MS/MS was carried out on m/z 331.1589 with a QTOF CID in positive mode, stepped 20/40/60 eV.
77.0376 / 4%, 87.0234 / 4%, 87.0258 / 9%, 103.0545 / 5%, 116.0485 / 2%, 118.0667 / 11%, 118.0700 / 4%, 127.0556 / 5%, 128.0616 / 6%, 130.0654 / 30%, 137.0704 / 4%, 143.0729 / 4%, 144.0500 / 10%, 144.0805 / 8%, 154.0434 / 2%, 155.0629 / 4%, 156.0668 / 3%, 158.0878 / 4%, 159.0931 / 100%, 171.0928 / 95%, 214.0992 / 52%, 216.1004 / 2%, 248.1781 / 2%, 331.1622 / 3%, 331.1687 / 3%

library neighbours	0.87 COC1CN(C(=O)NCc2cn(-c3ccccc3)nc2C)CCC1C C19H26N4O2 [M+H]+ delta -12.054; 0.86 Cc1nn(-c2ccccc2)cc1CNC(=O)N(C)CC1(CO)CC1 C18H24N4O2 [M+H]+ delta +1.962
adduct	[M+H]+
neutral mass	330.1514
candidate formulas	C18H28Cl2O (-0.3 ppm), C17H22N4OS (+0.6 ppm), C9H26N6O3S2 (+2.6 ppm), C12H22F4N4S (+4.5 ppm); 46 CHNOPSFCl formulas within 10 ppm
formula	C17H22N4OS
fragments	171.0928 C11H11N2+; 159.0931 C10H11N2+; 144.0500 C6H10NOS+
diagnostic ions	77.0376 = phenyl
rdbe	9
smiles	c1cccc(-c2nn(C)cc2CNC(=O)N(C)C2CCSC2)c1
name	3-methyl-1-[(1-methyl-3-phenyl-1H-pyrazol-4-yl)methyl]-3-(thiolan-3-yl)urea
